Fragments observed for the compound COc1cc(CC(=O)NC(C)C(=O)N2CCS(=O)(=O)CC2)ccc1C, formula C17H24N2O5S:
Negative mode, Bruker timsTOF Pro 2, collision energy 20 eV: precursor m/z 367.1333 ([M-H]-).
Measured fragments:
s (over 30%): 249.1240. m (5 to 30%): 275.1415, 113.0360. w (up to 5%): 367.1342, 161.0589, 113.0703.
